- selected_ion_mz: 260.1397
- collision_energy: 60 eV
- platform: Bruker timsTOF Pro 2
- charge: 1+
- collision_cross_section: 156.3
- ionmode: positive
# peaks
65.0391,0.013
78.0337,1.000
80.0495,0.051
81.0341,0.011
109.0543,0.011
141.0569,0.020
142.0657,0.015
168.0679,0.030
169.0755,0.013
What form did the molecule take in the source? [M+H]+. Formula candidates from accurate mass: C14H17N3O2 (+1.3 ppm), C9H20F3N3S (-2.2 ppm), C11H18FN3O3 (-3.1 ppm), C12H22NO3P (-5.0 ppm), C7H14FN9O (+7.3 ppm); 12 CHNOPSFCl formulas within 10 ppm. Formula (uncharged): C14H17N3O2. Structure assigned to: N-[2-(dimethylamino)-2-(furan-2-yl)ethyl]pyridine-2-carboxamide. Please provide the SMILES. CN(C)C(CNC(=O)c1ccccn1)c1ccco1.
